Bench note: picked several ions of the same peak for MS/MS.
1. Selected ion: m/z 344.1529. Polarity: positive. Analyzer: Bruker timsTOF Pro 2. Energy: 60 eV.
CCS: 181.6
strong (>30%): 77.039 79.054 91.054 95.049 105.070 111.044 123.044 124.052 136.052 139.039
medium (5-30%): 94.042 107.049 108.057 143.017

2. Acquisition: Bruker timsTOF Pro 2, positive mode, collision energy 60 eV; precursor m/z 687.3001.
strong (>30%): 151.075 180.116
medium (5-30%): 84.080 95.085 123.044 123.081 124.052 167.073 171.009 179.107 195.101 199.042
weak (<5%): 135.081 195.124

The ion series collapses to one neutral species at 343.1456 from 344.1529 as [M+H]+; 343.1464 from 687.3001 as [2M+H]+.
Anyone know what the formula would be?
C16H25NO5S
Annotate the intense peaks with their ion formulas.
from the [M+H]+ precursor, 105.070 C8H9+; 77.039 C6H5+
Record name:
2,5-diethoxy-4-methyl-N-[(oxolan-2-yl)methyl]benzene-1-sulfonamide
In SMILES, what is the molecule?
CCOc1cc(S(=O)(=O)NCC2CCCO2)c(OCC)cc1C
